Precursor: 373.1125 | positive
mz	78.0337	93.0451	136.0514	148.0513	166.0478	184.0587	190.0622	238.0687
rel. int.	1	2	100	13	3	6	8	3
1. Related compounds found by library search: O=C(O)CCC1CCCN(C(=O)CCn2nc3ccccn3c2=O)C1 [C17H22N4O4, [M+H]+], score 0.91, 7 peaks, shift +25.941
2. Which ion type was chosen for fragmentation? [M+H]+
3. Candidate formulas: C15H15F3N4O4 (+1.8 ppm), C13H20F4N4S2 (-3.6 ppm), C14H21N4O4PS (+8.4 ppm), C11H17F4N6O2P (-9.3 ppm), C13H23ClFN2O5P (+9.4 ppm); 130 CHNOPSFCl formulas within 10 ppm
4. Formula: C15H15F3N4O4
5. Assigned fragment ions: 184.0587 C6H9F3NO2+; 166.0478 C6H7F3NO+
6. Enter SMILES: FC(F)(F)C1CN(C(=O)CCn2nc3ccccn3c2=O)CC1C(=O)O
7. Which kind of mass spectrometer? Bruker timsTOF Pro 2
8. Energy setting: 40 eV
9. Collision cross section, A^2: 178.8
